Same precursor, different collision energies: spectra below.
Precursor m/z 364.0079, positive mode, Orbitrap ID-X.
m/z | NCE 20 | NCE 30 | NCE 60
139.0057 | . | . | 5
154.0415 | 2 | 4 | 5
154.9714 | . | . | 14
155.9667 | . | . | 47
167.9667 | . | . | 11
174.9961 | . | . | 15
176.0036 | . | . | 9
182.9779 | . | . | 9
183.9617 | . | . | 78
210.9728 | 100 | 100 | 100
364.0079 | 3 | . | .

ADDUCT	[M+H-H2O]+
FRAGMENTS	210.9728 C8H4ClN2OS+; 174.9961 C8H3N2OS+; 167.9667 C7H3ClNS+
FORMULA	C16H13Cl2N3O2S
SMILES	c1(Cl)cccc(C(O)CNC(=O)c2cn[nH]c2-c2ccc(Cl)s2)c1
